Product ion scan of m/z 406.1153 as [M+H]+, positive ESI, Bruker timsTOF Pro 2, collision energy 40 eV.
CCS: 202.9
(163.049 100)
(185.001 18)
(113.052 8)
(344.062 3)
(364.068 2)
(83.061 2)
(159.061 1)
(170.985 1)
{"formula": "C17H19ClF3N3O3", "fragments": "185.001 C8H6ClO3+; 163.049 C6H6F3N2+", "groups": "amide, methoxy, benzene ring, pyrazole, trifluoromethyl, aryl chloride", "smiles": "c1nn(C)cc1C(NC(=O)c1cc(Cl)c(OC(C)C)c(OC)c1)C(F)(F)F"}
